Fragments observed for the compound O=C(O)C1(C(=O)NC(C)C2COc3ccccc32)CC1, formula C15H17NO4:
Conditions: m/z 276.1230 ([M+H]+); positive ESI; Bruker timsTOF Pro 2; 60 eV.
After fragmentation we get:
65.039 / 0.05 C5H5+; 77.039 / 0.10 C6H5+; 79.055 / 0.04 C6H7+; 91.055 / 1.00 C7H7+; 107.049 / 0.11 C7H7O+; 115.054 / 0.07 C9H7+; 117.070 / 0.04 C9H9+; 128.063 / 0.02 C10H8+; 131.049 / 0.04 C9H7O+; 132.057 / 0.04 C9H8O+
